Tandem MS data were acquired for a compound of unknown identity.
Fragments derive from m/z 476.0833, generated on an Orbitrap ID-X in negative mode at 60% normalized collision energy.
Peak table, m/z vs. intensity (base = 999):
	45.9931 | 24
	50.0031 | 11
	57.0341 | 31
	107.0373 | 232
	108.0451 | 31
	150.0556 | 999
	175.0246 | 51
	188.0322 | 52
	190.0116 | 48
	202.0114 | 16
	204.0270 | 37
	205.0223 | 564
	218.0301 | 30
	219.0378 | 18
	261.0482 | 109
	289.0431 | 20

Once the [M+Cl]- adduct is accounted for, M = 476.0833 - 34.9694 = 441.1139 Da.
Against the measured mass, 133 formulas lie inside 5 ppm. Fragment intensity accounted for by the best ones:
C17H23N5O5S2 -0.4 ppm, 100%
C22H17F2N3O5 +0.6 ppm, 100%
C17H15N9O6 -1.4 ppm, 100%
C19H18F3N3O6 -2.0 ppm, 100%
No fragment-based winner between C19H18F3N3O6 and C17H15N9O6; C19H18F3N3O6 is assigned (-2.0 ppm, RDBE 11).
Here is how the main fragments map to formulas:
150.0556 C8H8NO2-, loss of C11H10ClF3N2O4
108.0451 C6H6NO-, loss of C13H12ClF3N2O5
57.0341 C3H5O-, loss of C16H13ClF3N3O5
Here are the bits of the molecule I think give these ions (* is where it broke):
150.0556 *Oc1ccc(NC(C)=O)cc1
108.0451 *Nc1ccc(O*)cc1
57.0341 *CC(*)(C)O
Structure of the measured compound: Andarine, C19H18F3N3O6, CC(=O)Nc1ccc(OCC(C)(O)C(=O)Nc2ccc([N+](=O)[O-])c(C(F)(F)F)c2)cc1.
Superclass/class: Benzene and substituted derivatives / Anilides
